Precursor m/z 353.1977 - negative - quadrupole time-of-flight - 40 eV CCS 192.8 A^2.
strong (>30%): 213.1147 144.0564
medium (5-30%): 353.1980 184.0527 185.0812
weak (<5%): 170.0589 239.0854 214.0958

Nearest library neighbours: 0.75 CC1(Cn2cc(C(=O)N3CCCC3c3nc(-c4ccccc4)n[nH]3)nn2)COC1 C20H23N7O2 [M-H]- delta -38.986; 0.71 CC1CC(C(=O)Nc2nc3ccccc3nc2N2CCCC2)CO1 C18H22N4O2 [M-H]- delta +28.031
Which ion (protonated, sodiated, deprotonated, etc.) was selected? [M-H]-
Which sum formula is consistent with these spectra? C20H26N4O2
Identify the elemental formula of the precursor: C20H25N4O2-
Annotated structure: c1cccc2nc(NC(=O)CCC3CCOCC3)c(N3CCCC3)nc12
